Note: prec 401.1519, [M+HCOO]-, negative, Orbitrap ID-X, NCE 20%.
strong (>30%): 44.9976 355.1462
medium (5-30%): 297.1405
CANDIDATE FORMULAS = C20H21FN2O3 (+0.2 ppm), C21H25O3P (-1.2 ppm), C15H24F4N2OS (-2.4 ppm), C15H22ClFN6O (+2.6 ppm); 36 CHNOPSFCl formulas within 5 ppm
FORMULA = C20H21FN2O3
FRAGMENTS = 355.1462 C20H20FN2O3-, 297.1405 C18H18FN2O-
SMILES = N1(c2ccc(F)cc2)CC(CNC(=O)COc2ccc(C)cc2)CC1=O
